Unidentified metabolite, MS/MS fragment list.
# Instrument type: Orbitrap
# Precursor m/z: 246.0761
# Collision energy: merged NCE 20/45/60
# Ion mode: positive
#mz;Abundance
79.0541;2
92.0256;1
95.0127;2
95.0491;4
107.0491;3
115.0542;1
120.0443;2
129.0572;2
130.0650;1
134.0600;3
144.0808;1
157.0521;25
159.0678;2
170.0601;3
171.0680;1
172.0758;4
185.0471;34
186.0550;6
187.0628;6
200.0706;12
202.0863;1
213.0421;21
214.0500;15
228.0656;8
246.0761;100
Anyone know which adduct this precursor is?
[M+H]+
Monoisotopic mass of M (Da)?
245.0688
Precursor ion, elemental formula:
C13H12NO4+
List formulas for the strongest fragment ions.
213.0421 C12H7NO3+, 185.0471 C11H7NO2+, 157.0521 C10H7NO+
Deduce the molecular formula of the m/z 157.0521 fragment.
C10H7NO+
Which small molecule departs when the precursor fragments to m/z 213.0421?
CH5O
Formula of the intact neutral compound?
C13H11NO4
How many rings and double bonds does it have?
9
Annotated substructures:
carboxylic acid; methoxy; benzene ring; pyridine
Can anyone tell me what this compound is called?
1-(2-methoxyphenyl)-6-oxo-1,6-dihydropyridine-3-carboxylic acid
Proposed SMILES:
COc1ccccc1-n1cc(C(=O)O)ccc1=O
